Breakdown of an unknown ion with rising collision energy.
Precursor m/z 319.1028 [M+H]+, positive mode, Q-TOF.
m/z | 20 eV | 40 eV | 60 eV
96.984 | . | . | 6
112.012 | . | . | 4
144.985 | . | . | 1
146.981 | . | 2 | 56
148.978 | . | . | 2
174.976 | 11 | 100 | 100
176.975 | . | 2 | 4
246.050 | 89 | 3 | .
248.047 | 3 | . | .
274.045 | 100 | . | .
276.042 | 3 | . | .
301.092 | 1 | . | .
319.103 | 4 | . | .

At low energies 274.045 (C12H11ClF2NO2+) dominates the spectrum; 174.976 (C7H2ClF2O+) does so at high energies.
Q: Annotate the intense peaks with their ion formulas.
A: 274.045 C12H11ClF2NO2+, 246.050 C11H11ClF2NO+, 174.976 C7H2ClF2O+, 146.981 C6H2ClF2+
Q: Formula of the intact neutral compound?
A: C14H17ClF2N2O2
Q: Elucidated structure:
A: CCNC(=O)C(C)(C)CNC(=O)c1cc(F)c(Cl)cc1F
